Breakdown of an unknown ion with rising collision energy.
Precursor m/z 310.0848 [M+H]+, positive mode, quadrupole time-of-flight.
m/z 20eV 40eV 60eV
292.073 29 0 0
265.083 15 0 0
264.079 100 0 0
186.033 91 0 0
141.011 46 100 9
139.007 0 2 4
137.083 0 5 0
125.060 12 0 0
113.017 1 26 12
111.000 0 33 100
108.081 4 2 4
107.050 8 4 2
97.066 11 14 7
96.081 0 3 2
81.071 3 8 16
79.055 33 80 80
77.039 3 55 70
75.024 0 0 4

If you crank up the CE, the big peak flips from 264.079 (C14H15ClNO2+) to 111.000 (C6H4Cl+).
Write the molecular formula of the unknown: C15H16ClNO4. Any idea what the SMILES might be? O=C(COc1ccc(Cl)cc1)NC1CC(C(=O)O)C2CC12. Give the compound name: rac-(1R,2R,4S,5S)-4-[2-(4-chlorophenoxy)acetamido]bicyclo[3.1.0]hexane-2-carboxylic acid.
